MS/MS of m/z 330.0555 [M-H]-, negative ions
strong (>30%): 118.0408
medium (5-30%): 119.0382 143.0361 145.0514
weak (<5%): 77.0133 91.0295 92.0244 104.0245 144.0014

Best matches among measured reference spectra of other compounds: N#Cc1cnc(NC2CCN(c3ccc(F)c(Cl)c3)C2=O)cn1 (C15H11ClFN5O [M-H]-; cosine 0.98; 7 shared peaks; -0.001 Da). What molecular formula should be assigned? C15H11ClFN5O. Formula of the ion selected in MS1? C15H10ClFN5O-. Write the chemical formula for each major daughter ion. 145.0514 C7H5N4-; 143.0361 C7H3N4-; 118.0408 C6H4N3-. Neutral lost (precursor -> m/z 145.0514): C8H5ClFNO. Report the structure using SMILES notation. N#Cc1cnc(NC2CCN(c3ccc(Cl)c(F)c3)C2=O)cn1. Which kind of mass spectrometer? Bruker timsTOF Pro 2. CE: 60 eV. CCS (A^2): 187.8.
